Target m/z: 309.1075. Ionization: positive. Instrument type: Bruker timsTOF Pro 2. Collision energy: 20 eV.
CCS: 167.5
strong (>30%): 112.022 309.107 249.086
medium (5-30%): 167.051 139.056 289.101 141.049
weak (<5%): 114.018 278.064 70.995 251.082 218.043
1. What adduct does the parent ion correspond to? [M+H]+
2. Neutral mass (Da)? 308.0995
3. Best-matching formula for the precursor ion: C15H18FN2O2S+
4. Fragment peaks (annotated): 289.101 C15H17N2O2S+; 278.064 C14H13FNO2S+; 249.086 C13H14FN2S+; 167.051 C9H8FO2+; 139.056 C8H8FO+
5. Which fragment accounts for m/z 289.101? C15H17N2O2S+
6. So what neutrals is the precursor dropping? FH (hydrogen fluoride) to 289.101; CH5N (methylamine) to 278.064
7. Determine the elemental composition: C15H17FN2O2S
8. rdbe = 8
9. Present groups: ester; methoxy; tertiary amine; benzene ring; thiazole; aryl fluoride
10. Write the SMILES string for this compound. COC(=O)C(c1ccc(F)cc1)N(C)Cc1csc(C)n1
11. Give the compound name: methyl 2-(4-fluorophenyl)-2-{methyl[(2-methyl-1,3-thiazol-4-yl)methyl]amino}acetate
